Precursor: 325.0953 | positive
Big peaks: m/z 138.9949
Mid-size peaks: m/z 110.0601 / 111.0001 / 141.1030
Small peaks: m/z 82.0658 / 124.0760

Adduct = [M+H]+
Formula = C15H17ClN2O4
Rdbe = 8
Groups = carboxylic acid; amide; benzene ring; piperidine; aryl chloride
Name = (2S,5S)-1-(4-chlorobenzoyl)-5-(methylcarbamoyl)piperidine-2-carboxylic acid
Smiles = CNC(=O)C1CCC(C(=O)O)N(C(=O)c2ccc(Cl)cc2)C1
Instrument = Bruker timsTOF Pro 2
Collision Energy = 40 eV
Ccs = 169.7
